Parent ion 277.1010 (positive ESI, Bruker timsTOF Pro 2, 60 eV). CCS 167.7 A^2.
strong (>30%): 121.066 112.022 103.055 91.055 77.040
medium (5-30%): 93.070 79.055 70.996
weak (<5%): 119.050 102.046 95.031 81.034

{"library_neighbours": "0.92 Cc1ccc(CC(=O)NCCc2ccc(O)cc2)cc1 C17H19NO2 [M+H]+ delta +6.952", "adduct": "[M+H]+", "candidate_formulas": "C10H19ClF2O4 (-1.0 ppm), C14H16N2O2S (+1.7 ppm), C9H11F3N6O (-3.3 ppm), C12H18FO4P (+3.8 ppm), C7H16F3N4O2P (-9.3 ppm); 36 CHNOPSFCl formulas within 10 ppm", "formula": "C14H16N2O2S", "fragments": "103.055 C8H7+, 91.055 C7H7+, 77.040 C6H5+", "smiles": "Cc1nc(CC(=O)NC2CCCc3occc32)cs1"}
